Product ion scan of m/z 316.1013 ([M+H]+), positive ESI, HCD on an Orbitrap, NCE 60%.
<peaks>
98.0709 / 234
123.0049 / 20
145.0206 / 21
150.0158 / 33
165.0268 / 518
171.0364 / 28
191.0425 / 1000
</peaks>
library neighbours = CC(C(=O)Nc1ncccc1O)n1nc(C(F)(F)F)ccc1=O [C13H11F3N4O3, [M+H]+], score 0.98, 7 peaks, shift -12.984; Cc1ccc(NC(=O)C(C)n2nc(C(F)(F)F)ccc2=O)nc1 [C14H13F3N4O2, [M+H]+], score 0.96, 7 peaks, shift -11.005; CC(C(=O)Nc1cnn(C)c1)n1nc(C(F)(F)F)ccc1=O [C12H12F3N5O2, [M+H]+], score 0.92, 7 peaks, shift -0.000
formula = C12H12F3N5O2
smiles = Cc1cc(NC(=O)C(C)n2nc(C(F)(F)F)ccc2=O)n[nH]1
